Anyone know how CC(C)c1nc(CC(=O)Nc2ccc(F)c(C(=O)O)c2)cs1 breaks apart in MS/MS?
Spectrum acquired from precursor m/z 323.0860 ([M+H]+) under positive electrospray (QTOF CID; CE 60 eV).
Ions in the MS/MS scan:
(70.0648,7)
(70.9950,100)
(72.9906,4)
(83.0292,6)
(91.0546,19)
(98.0075,4)
(106.0644,5)
(110.0400,8) <C6H5FN+>
(118.0655,3)
(140.0530,43) <C7H10NS+>
(158.0976,9)
(165.0712,6)
(203.1178,5)
Collision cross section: 176.7
